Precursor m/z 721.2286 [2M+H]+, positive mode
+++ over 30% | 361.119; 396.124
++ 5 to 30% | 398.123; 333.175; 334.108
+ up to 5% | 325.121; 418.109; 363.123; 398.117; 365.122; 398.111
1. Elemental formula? C16H17ClN6O2
2. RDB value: 11
3. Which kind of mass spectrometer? Bruker timsTOF Pro 2
4. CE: 20 eV
5. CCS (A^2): 249.8
